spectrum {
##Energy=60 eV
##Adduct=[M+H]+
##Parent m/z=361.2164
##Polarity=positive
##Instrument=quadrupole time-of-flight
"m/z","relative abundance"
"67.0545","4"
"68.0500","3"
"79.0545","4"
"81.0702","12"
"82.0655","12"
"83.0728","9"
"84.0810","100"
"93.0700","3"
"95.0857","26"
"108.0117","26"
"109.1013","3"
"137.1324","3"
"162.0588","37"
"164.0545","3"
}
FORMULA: C17H32N2O4S
NAME: N-[1-(hydroxymethyl)-3,3,5-trimethylcyclohexyl]-1-methanesulfonylpiperidine-4-carboxamide
SMILES: CC1CC(C)(C)CC(CO)(NC(=O)C2CCN(S(C)(=O)=O)CC2)C1
